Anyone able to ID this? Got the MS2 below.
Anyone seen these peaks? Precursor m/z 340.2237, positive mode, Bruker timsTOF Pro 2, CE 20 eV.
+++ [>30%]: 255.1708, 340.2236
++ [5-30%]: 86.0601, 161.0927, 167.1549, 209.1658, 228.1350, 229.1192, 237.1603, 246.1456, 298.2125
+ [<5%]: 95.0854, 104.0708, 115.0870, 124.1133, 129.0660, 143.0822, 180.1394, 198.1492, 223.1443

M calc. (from [M+H]+): 340.2237 - 1.0073 = 339.2164 Da
Searched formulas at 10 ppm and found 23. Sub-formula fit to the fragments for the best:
C10H29N9O2S -0.2 ppm, 78%
C17H29N3O4 +1.8 ppm, 99%
C15H31F2N3OS +2.5 ppm, 81%
C11H30N7O3P +4.9 ppm, 92%
C10H26FN9O3 +6.4 ppm, 82%
best_formula=C17H29N3O4 ppm_error=+1.8 rdbe=5
How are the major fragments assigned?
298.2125 C15H28N3O3+, loss of ketene (C2H2O)
255.1708 C13H23N2O3+, loss of C4H7NO
246.1456 C10H20N3O4+, loss of C7H10
229.1192 C10H17N2O4+, loss of C7H13N
86.0601 C4H8NO+, loss of C13H22N2O3
Result: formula C17H29N3O4, SMILES COC(=O)CCNC(=O)CN1CCN(C(C)=O)C2(CCCCC2)C1
